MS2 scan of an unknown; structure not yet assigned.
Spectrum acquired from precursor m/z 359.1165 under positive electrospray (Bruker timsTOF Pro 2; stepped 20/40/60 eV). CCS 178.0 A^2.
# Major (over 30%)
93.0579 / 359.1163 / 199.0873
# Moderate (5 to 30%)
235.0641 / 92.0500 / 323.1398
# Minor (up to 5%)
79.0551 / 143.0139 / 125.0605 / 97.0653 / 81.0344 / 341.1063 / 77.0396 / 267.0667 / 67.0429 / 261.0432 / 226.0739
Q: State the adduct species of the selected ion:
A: [M+H]+
Q: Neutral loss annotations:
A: ClH (hydrogen chloride) to 323.1398
Q: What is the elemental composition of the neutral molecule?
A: C19H19ClN2O3
Q: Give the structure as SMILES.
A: O=C(Nc1ccc(OCc2cccnc2)c(Cl)c1)C1CC2CCC1O2
